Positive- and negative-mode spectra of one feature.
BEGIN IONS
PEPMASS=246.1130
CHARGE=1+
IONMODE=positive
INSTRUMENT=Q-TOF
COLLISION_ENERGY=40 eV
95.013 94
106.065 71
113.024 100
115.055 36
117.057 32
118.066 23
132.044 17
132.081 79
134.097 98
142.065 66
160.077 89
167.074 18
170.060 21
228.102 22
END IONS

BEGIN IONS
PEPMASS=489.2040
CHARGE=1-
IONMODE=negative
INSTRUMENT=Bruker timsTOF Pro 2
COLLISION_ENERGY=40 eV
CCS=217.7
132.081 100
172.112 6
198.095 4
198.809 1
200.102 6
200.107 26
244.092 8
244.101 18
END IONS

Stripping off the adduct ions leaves 245.1057 from 246.1130 as [M+H]+, 245.1056 from 489.2040 as [2M-H]-.
What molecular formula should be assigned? C14H15NO3. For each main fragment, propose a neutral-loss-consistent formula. from the [2M-H]- precursor, 200.107 C13H14NO-; 172.112 C12H14N-; 132.081 C9H10N-. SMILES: CC1CN(C(=O)C2(C(=O)O)CC2)c2ccccc21.
